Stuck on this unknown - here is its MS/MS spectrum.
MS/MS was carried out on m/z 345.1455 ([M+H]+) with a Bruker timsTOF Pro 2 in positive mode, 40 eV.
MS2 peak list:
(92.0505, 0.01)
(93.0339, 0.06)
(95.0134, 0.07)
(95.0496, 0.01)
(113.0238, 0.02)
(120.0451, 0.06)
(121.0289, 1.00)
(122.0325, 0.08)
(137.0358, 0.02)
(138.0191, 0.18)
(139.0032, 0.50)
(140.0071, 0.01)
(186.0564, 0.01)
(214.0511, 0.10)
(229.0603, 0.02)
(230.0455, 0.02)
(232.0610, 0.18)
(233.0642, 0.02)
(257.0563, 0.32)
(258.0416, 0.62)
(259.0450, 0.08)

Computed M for [M+H]+: 345.1455 - 1.0073 = 344.1382
Formula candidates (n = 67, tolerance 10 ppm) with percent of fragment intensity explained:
C15H21FN2O6 -0.4 ppm, 91%
C11H20N8O3S +0.9 ppm, 97%
C18H20N2O5 +2.9 ppm, 99%
C16H22F2N2O2S +3.5 ppm, 97%
Candidate C18H20N2O5 preferred (+2.9 ppm, RDBE 10); candidates such as C11H20N8O3S achieve the same coverage only with more heteroatom kinds.
Fragments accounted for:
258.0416 C13H8NO5+, loss of C5H13N
257.0563 C13H9N2O4+, loss of C5H12O
232.0610 C12H10NO4+, loss of C6H11NO
214.0511 C12H8NO3+, loss of C6H13NO2
139.0032 C6H3O4+, loss of C12H18N2O
138.0191 C6H4NO3+, loss of C12H17NO2
95.0134 C5H3O2+, loss of C13H18N2O3
Rough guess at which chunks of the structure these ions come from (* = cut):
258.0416 *C(=O)c1ccc(NC(=O)c2ccc(C(=O)O)o2)cc1
257.0563 *NC(=O)c1ccc(NC(=O)c2ccc(C(*)=O)o2)cc1
232.0610 *c1ccc(NC(=O)c2ccc(C(=O)O)o2)cc1
139.0032 *C(=O)c1ccc(C(=O)O)o1
Answer: 5-({4-[(2-methylbutan-2-yl)carbamoyl]phenyl}carbamoyl)furan-2-carboxylic acid; C18H20N2O5; CCC(C)(C)NC(=O)c1ccc(NC(=O)c2ccc(C(=O)O)o2)cc1
